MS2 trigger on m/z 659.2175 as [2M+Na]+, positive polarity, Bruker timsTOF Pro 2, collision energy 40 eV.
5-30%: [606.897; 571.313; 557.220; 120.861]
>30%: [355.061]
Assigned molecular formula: C17H19ClN2O2
